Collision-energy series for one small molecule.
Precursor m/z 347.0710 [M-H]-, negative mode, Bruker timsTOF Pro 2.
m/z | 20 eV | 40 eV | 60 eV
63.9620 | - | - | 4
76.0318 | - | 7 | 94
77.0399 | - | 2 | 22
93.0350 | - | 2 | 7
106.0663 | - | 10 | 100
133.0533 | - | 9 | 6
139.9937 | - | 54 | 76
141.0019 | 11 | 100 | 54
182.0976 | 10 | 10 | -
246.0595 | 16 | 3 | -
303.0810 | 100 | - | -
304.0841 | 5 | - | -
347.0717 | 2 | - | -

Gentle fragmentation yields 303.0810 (C15H15N2O3S-) as the main ion, while stronger fragmentation makes 106.0663 (C7H8N-) the main ion.
What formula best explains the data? C16H16N2O5S. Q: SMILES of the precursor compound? CNC(=O)c1ccc(S(=O)(=O)Nc2cccc(CC(=O)O)c2)cc1. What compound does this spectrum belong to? 2-{3-[4-(methylcarbamoyl)benzenesulfonamido]phenyl}acetic acid.
